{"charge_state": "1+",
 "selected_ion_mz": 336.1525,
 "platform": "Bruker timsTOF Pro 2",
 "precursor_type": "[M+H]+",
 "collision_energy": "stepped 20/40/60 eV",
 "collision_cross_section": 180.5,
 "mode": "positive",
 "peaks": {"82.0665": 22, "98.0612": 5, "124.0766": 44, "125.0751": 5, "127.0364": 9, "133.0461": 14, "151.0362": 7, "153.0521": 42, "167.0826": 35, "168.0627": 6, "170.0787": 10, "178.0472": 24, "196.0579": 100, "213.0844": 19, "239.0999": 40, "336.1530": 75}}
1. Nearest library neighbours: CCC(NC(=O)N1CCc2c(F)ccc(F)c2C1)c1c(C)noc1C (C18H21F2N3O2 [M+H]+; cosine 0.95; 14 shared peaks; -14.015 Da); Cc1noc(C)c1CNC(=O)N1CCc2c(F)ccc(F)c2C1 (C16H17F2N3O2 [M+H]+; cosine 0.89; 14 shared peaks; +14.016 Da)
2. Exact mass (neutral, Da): 335.1445
3. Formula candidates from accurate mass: C17H19F2N3O2 (+2.1 ppm), C12H20ClF2N7 (+4.6 ppm), C20H18FN3O (+5.5 ppm), C13H26N3O3PS (+5.9 ppm), C10H24F3N5S2 (+8.1 ppm); 45 CHNOPSFCl formulas within 10 ppm
4. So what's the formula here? C17H19F2N3O2
5. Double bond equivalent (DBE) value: 9
6. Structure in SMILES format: Cc1noc(C)c1C(C)NC(=O)N1CCc2c(F)cc(F)cc2C1
